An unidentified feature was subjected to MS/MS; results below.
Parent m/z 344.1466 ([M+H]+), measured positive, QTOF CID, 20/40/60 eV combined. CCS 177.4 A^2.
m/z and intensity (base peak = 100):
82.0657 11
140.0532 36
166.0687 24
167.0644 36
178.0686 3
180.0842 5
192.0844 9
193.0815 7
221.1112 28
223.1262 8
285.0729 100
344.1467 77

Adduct [M+H]+ -> M = 344.1466 - 1.0073 = 343.1393 Da
Against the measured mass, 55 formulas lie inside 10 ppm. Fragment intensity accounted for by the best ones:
C13H19F2N7S +0.7 ppm, 97%
C15H25N3O2S2 +1.5 ppm, 97%
C13H27FNO4PS +3.1 ppm, 71%
The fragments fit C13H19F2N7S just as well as C15H25N3O2S2, but the true formula is C15H25N3O2S2 (+1.5 ppm, RDBE 5).
Explained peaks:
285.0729 C12H17N2O2S2+, loss of C3H9N
221.1112 C12H17N2S+, loss of C3H9NO2S
167.0644 C8H11N2S+, loss of C7H15NO2S
166.0687 C9H12NS+, loss of C6H14N2O2S
140.0532 C7H10NS+, loss of C8H16N2O2S
Substructure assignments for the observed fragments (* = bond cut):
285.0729 *S(=O)(=O)N1CCC(c2nc3c(s2)CCCC3)CC1
221.1112 *N1CCC(c2nc3c(s2)CCCC3)CC1
140.0532 *c1nc2c(s1)CCCC2
Confirmed: CC(C)NS(=O)(=O)N1CCC(c2nc3c(s2)CCCC3)CC1 (C15H25N3O2S2).
